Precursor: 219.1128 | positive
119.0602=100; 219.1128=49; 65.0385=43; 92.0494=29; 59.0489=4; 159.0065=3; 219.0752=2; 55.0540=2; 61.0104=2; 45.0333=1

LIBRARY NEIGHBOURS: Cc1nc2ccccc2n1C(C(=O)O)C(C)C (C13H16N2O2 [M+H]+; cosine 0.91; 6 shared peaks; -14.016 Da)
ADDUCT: [M+H]+
NEUTRAL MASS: 218.1055
CANDIDATE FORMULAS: C12H14N2O2 (0.0 ppm), C7H15ClN6 (+3.9 ppm)
FORMULA: C12H14N2O2
FRAGMENTS: 119.0602 C7H7N2+, 65.0385 C5H5+, 59.0489 C3H7O+
GROUPS: carboxylic acid, benzene ring, imidazole
SMILES: CC(C)C(C(=O)O)n1cnc2ccccc21
INSTRUMENT: Orbitrap ID-X, MSn scans merged into one pseudo-MS2
COLLISION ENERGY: NCE 20/40/45/60 merged
